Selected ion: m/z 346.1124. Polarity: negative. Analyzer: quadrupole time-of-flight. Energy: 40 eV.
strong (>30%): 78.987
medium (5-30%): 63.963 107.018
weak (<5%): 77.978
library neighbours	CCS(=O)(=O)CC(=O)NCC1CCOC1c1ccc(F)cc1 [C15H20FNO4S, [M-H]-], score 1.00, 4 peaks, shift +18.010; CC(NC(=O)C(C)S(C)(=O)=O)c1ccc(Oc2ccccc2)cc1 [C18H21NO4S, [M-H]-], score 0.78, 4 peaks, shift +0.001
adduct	[M-H]-
neutral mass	347.1191
formula	C18H21NO4S
precursor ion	C18H20NO4S-
smiles	CCS(=O)(=O)CC(=O)NC(C)c1ccc(Oc2ccccc2)cc1
name	2-(ethanesulfonyl)-N-[1-(4-phenoxyphenyl)ethyl]acetamide
